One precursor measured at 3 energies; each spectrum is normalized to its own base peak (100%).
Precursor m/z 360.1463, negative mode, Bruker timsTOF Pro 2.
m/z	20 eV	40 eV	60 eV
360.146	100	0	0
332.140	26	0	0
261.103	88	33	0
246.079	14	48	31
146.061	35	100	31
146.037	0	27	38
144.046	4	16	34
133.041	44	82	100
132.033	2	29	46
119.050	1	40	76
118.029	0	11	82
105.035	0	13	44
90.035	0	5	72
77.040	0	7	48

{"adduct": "[M-H]-", "fragments": "146.037 C7H4N3O-", "formula": "C20H19N5O2", "smiles": "Cc1cc2cc(CNC(=O)CCn3nnc4ccccc4c3=O)ccc2[nH]1", "name": "N-[(2-methyl-1H-indol-5-yl)methyl]-3-(4-oxo-3,4-dihydro-1,2,3-benzotriazin-3-yl)propanamide"}
